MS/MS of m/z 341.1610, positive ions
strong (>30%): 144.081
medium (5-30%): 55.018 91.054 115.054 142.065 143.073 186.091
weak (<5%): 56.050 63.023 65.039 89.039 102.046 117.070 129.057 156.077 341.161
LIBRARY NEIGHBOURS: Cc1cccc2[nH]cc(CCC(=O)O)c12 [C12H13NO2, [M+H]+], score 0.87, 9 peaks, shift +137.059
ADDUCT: [M+H]+
FORMULA: C18H20N4O3
FRAGMENTS: 186.091 C12H12NO+, 144.081 C10H10N+, 143.073 C10H9N+, 115.054 C9H7+, 55.018 C3H3O+
GROUPS: amide; imide; urea; benzene ring; indole; piperazine
SMILES: Cc1ccc2[nH]cc(CCC(=O)N3CCN4C(=O)NC(=O)C4C3)c2c1
INSTRUMENT: Orbitrap ID-X, MSn scans merged into one pseudo-MS2
COLLISION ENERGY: merged NCE 20/30/40/60
